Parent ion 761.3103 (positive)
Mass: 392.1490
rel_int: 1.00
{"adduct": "[2M+Na]+", "formula": "C19H20FN5O2", "rdbe": "12", "instrument": "Bruker timsTOF Pro 2", "collision_energy": "stepped 20/40/60 eV", "ccs": "262.2"}
